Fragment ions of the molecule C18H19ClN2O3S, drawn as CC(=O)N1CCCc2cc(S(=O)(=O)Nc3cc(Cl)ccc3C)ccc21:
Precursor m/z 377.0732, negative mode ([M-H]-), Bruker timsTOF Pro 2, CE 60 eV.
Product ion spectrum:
130.067 4
140.027 10
146.061 7
147.069 3
174.092 100
190.087 4
194.028 11
238.054 3
269.085 3
333.046 17
CCS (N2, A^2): 187.9
